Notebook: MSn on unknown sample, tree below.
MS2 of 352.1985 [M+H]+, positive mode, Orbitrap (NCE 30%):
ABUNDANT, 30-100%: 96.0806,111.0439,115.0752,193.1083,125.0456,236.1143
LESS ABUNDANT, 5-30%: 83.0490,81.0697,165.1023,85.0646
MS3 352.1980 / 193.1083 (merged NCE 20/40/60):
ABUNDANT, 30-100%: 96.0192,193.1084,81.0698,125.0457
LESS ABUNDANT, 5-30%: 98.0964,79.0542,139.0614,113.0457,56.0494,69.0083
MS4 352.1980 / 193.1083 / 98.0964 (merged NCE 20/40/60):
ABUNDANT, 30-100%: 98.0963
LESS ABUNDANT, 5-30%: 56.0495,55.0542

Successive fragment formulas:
C16H26N5O4+, minus C7H13NO3 gives C9H13N4O+, minus C3HN3O gives C6H12N+
formula: C16H25N5O4
smiles: COC1(C(=O)NC2CCN(C(=O)c3cn[nH]n3)C(C)C2)CCCOC1
